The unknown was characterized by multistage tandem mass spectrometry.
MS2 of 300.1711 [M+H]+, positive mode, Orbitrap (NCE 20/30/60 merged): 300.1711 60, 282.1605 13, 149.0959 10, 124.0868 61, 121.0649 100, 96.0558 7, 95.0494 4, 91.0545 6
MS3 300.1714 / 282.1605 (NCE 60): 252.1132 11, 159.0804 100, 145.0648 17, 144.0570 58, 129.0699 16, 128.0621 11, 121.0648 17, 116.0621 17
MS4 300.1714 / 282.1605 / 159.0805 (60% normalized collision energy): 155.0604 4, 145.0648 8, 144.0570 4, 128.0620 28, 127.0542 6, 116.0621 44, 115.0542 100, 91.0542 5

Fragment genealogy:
C17H22N3O2+, minus H2O gives C17H20N3O+, minus C6H9N3 gives C11H11O+
Question: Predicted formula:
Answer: C17H21N3O2
Question: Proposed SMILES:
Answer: COc1ccc(CC(C)C(=O)Nc2cc(C3CC3)[nH]n2)cc1
